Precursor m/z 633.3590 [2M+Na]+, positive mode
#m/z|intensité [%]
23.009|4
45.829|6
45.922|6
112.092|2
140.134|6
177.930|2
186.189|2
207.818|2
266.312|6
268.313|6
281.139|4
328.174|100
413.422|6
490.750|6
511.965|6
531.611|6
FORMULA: C15H23N5O2
SMILES: c12cnn(C(C)(C)C)c1nc(N1CCOC(C)(C)C1)[nH]c2=O
INSTRUMENT: Bruker timsTOF Pro 2
COLLISION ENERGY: 60 eV
CCS: 267.1
